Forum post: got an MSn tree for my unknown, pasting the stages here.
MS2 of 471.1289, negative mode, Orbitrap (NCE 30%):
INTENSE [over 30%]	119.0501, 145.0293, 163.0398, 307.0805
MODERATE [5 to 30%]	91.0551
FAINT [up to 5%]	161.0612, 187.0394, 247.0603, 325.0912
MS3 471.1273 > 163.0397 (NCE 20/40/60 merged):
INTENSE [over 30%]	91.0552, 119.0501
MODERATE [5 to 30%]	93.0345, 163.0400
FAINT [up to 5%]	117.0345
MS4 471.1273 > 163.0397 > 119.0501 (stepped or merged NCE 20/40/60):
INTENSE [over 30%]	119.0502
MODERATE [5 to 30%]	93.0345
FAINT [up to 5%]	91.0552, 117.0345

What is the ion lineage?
C24H23O10- -(C15H16O7)-> C9H7O3- -(CO2)-> C8H7O-
{"adduct": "[M-H]-", "formula": "C24H24O10", "smiles": "O=C(C=Cc1ccc(O)cc1)OCC1OC(OC(=Cc2ccccc2)C(=O)O)C(O)C(O)C1O"}
